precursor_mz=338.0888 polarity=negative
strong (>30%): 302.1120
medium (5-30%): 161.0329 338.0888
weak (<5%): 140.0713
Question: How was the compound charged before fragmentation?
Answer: [M+Cl]-
Question: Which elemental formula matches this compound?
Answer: C13H16F3N3O2
Question: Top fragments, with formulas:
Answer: 302.1120 C13H15F3N3O2-; 161.0329 C6H4F3N2-
Question: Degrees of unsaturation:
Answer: 6
Question: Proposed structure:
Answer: FC(F)(F)c1ccc(NC(=O)NC2(CO)CCCC2)cn1
Question: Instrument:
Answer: Orbitrap ID-X
Question: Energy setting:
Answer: NCE 15
